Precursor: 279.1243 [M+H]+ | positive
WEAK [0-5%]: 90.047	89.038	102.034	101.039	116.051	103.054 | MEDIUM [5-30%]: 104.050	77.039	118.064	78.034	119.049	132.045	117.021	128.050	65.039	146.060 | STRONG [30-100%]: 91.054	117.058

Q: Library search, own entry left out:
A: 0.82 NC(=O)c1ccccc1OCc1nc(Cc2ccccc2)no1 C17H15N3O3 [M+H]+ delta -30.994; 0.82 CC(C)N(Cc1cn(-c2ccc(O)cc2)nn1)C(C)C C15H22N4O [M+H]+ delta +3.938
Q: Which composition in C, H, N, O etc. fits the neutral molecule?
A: C16H14N4O
Q: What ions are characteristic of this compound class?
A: 91.054 = benzyl/tropylium, 77.039 = phenyl
Q: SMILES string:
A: Cn1nnc2cc(C(=O)N3Cc4ccccc4C3)ccc21
Q: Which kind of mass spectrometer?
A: Bruker timsTOF Pro 2
Q: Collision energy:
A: 60 eV
Q: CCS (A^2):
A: 167.4
